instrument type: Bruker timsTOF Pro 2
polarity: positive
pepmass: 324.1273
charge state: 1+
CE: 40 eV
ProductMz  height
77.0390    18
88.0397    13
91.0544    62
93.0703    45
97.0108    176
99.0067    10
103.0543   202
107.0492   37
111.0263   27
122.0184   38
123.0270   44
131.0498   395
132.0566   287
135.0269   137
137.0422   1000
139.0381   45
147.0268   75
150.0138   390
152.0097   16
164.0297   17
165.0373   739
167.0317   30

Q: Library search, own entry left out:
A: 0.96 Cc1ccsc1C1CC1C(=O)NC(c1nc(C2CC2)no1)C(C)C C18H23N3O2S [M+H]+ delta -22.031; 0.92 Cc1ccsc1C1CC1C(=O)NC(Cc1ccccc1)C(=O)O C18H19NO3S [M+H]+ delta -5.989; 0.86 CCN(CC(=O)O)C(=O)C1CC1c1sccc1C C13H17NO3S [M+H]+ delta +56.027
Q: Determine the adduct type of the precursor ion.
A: [M+H]+
Q: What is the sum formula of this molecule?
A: C16H21NO4S
Q: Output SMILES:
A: Cc1ccsc1C1CC1C(=O)N(CC(=O)O)C1CCOCC1
